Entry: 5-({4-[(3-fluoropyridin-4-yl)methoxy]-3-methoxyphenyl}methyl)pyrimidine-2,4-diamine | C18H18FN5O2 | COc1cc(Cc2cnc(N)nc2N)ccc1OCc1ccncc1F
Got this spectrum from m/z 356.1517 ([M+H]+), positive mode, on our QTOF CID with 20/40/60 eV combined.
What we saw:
{[356.152, 71][C18H19FN5O2+] [246.111, 54][C12H14N4O2+] [245.103, 100][C12H13N4O2+] [217.112, 6] [217.107, 7][C11H13N4O+] [188.105, 3][C12H14NO+] [143.062, 3] [123.067, 37][C5H7N4+] [111.049, 15][C6H6FN+] [81.045, 4]}
CCS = 175.0
